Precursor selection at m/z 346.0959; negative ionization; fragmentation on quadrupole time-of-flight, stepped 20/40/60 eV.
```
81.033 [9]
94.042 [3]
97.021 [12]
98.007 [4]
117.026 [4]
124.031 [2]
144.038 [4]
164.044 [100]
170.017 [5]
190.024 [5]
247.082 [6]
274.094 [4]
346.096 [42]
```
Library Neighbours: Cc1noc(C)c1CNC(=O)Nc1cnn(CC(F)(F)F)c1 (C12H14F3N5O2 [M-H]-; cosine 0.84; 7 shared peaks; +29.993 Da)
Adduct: [M-H]-
Neutral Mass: 347.1028
Formula: C13H16F3N5OS
Smiles: Cc1cnc(C(C)(C)NC(=O)Nc2cnn(CC(F)(F)F)c2)s1
